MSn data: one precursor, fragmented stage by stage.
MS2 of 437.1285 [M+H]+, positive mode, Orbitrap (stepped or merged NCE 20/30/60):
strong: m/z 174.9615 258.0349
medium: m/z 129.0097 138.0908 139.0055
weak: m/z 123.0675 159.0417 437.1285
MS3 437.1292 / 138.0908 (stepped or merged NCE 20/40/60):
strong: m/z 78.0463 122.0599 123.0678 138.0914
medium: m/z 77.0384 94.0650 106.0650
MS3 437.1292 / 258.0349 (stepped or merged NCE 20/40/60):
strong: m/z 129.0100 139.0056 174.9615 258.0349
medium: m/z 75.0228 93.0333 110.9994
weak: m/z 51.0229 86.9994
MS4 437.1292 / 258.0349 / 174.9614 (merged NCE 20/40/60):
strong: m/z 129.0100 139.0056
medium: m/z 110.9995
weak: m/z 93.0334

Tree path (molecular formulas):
C21H26ClN2O4S+, minus C13H14ClNO3S gives C8H12NO+
C21H26ClN2O4S+, minus C10H13NO2 gives C11H13ClNO2S+, minus C5H9N gives C6H4ClO2S+
formula	C21H25ClN2O4S
smiles	COc1ccc(C)cc1NC(=O)CC1CCCCN1S(=O)(=O)c1ccc(Cl)cc1
